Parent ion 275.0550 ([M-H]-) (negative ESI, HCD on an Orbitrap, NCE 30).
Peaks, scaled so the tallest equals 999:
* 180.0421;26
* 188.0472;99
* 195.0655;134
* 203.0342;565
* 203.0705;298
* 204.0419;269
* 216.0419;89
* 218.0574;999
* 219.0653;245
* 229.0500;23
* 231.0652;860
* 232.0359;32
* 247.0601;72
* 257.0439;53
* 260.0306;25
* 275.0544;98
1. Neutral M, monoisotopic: 276.0634
2. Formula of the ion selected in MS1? C14H11O6-
3. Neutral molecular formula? C14H12O6
4. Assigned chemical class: Benzofuranones
5. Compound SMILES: COc1cc(O)c2c(c1)C1(OC2=O)C(C)=CC(=O)C1O
6. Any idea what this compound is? Talaroflavone
7. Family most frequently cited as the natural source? Pleosporaceae
